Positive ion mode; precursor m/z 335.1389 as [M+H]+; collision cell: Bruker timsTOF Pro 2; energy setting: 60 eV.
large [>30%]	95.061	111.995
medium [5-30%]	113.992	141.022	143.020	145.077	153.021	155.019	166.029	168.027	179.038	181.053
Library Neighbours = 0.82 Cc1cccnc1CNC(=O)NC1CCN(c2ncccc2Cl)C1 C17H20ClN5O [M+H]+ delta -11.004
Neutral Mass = 334.1309
Candidate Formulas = C15H19ClN6O (+2.2 ppm), C14H24Cl2N4O (-3.3 ppm), C15H27ClN2S2 (+3.6 ppm); 64 CHNOPSFCl formulas within 10 ppm
Formula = C15H19ClN6O
Fragments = 181.053 C9H10ClN2+; 179.038 C9H8ClN2+; 153.021 C7H6ClN2+; 145.077 C9H9N2+; 141.022 C6H6ClN2+; 111.995 C5H3ClN+; 95.061 C5H7N2+
Smiles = Cn1nccc1CNC(=O)NC1CCN(c2ncccc2Cl)C1
Name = 1-[1-(3-chloropyridin-2-yl)pyrrolidin-3-yl]-3-[(1-methyl-1H-pyrazol-5-yl)methyl]urea
